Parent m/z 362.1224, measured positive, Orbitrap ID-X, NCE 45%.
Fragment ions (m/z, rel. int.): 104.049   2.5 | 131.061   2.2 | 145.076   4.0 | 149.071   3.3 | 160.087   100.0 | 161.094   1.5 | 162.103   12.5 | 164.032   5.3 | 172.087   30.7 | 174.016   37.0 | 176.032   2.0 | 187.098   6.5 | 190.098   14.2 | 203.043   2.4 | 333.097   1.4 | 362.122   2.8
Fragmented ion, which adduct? [M+H]+. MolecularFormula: C17H14F3N5O. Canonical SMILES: Cc1cc2ncc3c(n2n1)CCN(C(=O)c1ccc(C(F)(F)F)nc1)C3.
